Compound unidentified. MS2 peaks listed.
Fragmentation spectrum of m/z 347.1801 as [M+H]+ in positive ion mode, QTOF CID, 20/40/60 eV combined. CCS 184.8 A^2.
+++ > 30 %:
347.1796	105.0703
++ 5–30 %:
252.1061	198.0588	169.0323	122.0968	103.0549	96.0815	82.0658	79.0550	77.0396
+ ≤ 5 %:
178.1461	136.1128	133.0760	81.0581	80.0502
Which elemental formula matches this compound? C19H26N2O2S. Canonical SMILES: Cc1ccc(S(=O)(=O)N2CCC(n3c(C)ccc3C)CC2)c(C)c1.
